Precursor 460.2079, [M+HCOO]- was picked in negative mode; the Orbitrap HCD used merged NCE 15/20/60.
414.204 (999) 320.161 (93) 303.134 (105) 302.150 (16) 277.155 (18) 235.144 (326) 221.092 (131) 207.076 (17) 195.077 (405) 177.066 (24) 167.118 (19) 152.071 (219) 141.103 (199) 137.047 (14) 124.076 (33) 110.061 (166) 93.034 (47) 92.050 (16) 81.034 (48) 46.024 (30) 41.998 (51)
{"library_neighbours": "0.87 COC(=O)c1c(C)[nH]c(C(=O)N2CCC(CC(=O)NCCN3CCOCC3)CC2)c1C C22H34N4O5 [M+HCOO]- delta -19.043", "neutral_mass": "415.2107", "candidate_formulas": "C22H32ClF2NO2 (+1.8 ppm), C22H29N3O5 (-2.5 ppm), C25H31ClFNO (+4.5 ppm); 45 CHNOPSFCl formulas within 5 ppm", "formula": "C22H29N3O5", "rdbe": "10", "groups": "ester; amide; methoxy; piperidine; furan", "smiles": "COC(=O)c1c(C)[nH]c(C(=O)N2CCC(CC(=O)NCc3ccc(C)o3)CC2)c1C"}
